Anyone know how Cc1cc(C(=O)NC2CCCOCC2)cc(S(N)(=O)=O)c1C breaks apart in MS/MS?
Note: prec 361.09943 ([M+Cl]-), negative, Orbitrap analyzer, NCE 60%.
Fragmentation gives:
msms <- data.frame(moz = c(41.99808, 61.97004, 61.98781, 63.96186, 79.98062, 117.05786, 118.06571, 120.08132, 162.05537, 184.04184, 185.04518, 203.05557, 261.15985, 293.13351, 325.12250),
  RelativeIntensity = c(2, 10, 10, 4, 100, 2, 3, 2, 5, 5, 8, 19, 4, 2, 9),
  label = c("CNO-", "NOS-", NA, "O2S-", "H2NO2S-", "C8H7N-", "C8H8N-", "C8H10N-", NA, NA, NA, NA, NA, NA, "C15H21N2O4S-"))
